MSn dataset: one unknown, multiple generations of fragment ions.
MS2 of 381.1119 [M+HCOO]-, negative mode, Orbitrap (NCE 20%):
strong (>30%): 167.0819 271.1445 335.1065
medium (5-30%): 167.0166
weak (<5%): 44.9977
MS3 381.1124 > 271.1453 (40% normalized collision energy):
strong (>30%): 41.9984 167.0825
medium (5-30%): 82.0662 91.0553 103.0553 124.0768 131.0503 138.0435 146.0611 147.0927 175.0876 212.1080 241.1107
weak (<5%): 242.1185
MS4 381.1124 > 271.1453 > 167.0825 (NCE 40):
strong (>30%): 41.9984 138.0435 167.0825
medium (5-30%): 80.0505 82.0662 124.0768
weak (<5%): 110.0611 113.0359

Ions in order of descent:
C17H21N2O6S- -(CH2O4S)-> C16H19N2O2- -(C8H8)-> C8H11N2O2-
FORMULA	C16H20N2O4S
SMILES	CNC(=O)C1(NC(=O)C2Cc3ccccc3S2(=O)=O)CCCC1
